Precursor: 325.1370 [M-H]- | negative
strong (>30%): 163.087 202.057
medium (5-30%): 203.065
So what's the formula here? C19H22N2OS. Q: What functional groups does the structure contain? amide, benzene ring, thiazole. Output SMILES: CCc1ccc(-c2csc(NC(=O)C3CC4CCC3C4)n2)cc1. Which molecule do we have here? N-[4-(4-ethylphenyl)-1,3-thiazol-2-yl]bicyclo[2.2.1]heptane-2-carboxamide. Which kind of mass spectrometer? Orbitrap ID-X. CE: NCE 60%.
